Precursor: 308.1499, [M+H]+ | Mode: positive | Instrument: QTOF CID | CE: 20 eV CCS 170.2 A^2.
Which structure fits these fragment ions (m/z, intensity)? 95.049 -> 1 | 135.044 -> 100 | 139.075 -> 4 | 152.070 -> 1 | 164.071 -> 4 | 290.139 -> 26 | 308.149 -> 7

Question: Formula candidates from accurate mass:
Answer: C9H21N7O3S (-0.1 ppm), C16H21NO5 (+2.1 ppm), C10H22N5O4P (+5.5 ppm), C9H21F4N5S (-9.0 ppm); 23 CHNOPSFCl formulas within 10 ppm
Question: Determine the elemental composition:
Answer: C16H21NO5
Question: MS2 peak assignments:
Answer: 290.139 C16H20NO4+; 164.071 C9H10NO2+; 135.044 C8H7O2+
Question: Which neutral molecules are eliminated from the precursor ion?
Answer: H2O (water) to 290.139
Question: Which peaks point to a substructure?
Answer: 135.044 = methylenedioxybenzyl or methoxybenzoyl
Question: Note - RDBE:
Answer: 7
Question: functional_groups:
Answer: carboxylic acid; amide; methoxy; benzene ring
Question: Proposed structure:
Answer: COc1ccccc1C(=O)NCC(C(=O)O)C1CCOCC1
